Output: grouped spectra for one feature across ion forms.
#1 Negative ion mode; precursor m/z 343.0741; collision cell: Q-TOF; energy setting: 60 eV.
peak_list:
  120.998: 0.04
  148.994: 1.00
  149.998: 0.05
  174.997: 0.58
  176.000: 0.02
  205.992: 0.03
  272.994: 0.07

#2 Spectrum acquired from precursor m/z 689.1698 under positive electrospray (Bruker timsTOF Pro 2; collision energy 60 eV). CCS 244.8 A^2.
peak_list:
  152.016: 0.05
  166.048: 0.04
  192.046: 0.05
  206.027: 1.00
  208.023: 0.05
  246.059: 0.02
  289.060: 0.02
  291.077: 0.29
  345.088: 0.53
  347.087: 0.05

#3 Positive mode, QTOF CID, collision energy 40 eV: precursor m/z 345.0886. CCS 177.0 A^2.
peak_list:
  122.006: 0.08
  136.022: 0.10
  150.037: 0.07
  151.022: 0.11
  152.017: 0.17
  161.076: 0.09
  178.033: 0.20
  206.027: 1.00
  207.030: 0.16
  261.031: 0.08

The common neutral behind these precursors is 344.0814 from 343.0741 as [M-H]-; 344.0813 from 689.1698 as [2M+H]+; 344.0813 from 345.0886 as [M+H]+.
Formula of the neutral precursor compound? C15H15F3N2O2S. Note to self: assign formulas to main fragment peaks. from the [M+H]+ precursor, 261.031 C10H8F3N2OS+, 206.027 C10H8NO2S+, 150.037 C8H8NS+, 136.022 C7H6NS+, 122.006 C6H4NS+. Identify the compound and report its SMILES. C=CCN(CC(F)(F)F)C(=O)c1ccc2c(c1)NC(=O)CCS2. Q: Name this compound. 4-oxo-N-(prop-2-en-1-yl)-N-(2,2,2-trifluoroethyl)-2,3,4,5-tetrahydro-1,5-benzothiazepine-7-carboxamide.
